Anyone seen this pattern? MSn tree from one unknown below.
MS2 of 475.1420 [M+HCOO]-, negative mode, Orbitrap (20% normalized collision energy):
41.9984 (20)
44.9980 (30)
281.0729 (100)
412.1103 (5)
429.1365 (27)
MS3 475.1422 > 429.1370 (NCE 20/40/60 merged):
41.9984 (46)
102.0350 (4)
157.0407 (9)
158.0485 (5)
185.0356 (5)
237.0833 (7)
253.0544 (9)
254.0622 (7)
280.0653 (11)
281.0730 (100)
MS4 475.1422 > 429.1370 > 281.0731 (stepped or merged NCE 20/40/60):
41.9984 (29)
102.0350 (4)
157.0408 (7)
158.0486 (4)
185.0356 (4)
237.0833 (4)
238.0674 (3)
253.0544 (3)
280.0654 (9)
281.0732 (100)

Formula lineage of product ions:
C25H20FN4O5- -(CH2O2)-> C24H18FN4O3- -(C8H8N2O)-> C16H10FN2O2-
Question: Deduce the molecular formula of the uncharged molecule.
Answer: C24H19FN4O3
Question: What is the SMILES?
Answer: NC(=O)Nc1ccc(CNC(=O)c2ccccc2-c2ncc(-c3ccc(F)cc3)o2)cc1
